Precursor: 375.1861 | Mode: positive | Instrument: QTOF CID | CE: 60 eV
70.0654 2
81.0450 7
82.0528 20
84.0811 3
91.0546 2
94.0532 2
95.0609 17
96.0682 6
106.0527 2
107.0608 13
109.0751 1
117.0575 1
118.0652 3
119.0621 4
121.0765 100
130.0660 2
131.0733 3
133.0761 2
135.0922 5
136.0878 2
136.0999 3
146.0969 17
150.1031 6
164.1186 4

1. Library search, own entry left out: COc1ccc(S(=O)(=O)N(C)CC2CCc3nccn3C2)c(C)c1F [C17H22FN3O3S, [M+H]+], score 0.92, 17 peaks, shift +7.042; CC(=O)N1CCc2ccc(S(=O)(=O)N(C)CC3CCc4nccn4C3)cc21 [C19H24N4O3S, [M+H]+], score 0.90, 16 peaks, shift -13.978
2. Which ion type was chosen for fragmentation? [M+H]+
3. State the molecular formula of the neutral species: C19H26N4O2S
4. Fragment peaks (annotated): 146.0969 C10H12N+; 121.0765 C7H9N2+; 107.0608 C6H7N2+; 95.0609 C5H7N2+; 82.0528 C4H6N2+
5. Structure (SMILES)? CN1CCCc2ccc(S(=O)(=O)N(C)CC3CCc4nccn4C3)cc21
